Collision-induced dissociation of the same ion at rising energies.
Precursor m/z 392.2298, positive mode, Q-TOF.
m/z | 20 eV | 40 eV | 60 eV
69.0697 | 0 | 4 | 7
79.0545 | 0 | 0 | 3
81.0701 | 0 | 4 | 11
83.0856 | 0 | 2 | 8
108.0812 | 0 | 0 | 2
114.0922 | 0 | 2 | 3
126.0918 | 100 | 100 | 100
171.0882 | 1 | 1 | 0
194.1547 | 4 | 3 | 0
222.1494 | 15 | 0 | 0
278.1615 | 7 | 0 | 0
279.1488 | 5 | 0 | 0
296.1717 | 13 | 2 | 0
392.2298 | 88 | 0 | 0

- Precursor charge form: [M+H]+
- Assign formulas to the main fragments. 296.1717 C13H22N5O3+; 222.1494 C13H20NO2+; 126.0918 C7H12NO+; 81.0701 C6H9+
- What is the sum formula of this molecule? C19H29N5O4
- What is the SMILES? CC(C)(NC(=O)C1CCC(NC(=O)C2CCCC2)CC1)c1noc(C(N)=O)n1
- What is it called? 3-{2-[(4-cyclopentaneamidocyclohexyl)formamido]propan-2-yl}-1,2,4-oxadiazole-5-carboxamide
